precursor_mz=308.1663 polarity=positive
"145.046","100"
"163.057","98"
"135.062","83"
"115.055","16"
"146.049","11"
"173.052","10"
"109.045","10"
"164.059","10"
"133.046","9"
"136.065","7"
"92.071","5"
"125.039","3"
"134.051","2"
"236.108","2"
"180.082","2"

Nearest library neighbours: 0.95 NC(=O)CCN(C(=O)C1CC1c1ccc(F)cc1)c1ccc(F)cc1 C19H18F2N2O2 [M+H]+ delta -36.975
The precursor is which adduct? [M+H]+
Monoisotopic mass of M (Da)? 307.1584
Which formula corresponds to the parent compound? C17H22FNO3
Suggested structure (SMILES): O=C(NCC(O)COCC1CC1)C1CC1c1ccccc1F
Instrument: Bruker timsTOF Pro 2
Which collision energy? 40 eV
